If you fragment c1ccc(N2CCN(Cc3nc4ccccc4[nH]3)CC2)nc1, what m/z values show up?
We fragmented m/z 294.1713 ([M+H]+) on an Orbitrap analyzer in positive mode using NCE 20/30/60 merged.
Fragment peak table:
56.049 3 C3H6N+
82.065 12 C5H8N+
95.060 7 C5H7N2+
96.044 5
119.060 6 C7H7N2+
121.076 78 C7H9N2+
131.060 10 C8H7N2+
145.076 4 C9H9N2+
147.092 61 C9H11N2+
164.118 29 C9H14N3+
176.118 100 C10H14N3+
294.172 50 C17H20N5+
